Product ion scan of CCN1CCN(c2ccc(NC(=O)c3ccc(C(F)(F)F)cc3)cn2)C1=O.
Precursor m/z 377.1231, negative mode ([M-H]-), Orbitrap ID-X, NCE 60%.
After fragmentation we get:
41.998 7
145.027 100
160.051 7
189.016 6
